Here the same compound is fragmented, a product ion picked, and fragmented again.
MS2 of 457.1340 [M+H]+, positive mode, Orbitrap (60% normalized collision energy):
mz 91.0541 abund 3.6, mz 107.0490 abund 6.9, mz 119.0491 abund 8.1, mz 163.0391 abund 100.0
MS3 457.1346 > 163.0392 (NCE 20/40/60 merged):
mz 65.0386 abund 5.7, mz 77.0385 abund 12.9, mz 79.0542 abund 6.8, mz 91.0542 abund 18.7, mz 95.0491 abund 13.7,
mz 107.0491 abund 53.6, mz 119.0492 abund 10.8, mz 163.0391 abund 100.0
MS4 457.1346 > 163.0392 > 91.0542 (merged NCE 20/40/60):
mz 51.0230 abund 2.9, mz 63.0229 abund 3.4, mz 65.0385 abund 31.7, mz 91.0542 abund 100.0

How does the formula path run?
C20H25O12+ -(C11H18O9)-> C9H7O3+
- Empirical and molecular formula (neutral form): C20H24O12
- Biosynthetic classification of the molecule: Shikimates and Phenylpropanoids; Coumarins
- Enter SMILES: O=c1ccc2ccc(OC3OC(COC4OCC(O)(CO)C4O)C(O)C(O)C3O)cc2o1
- Identified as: apiosylskimmin
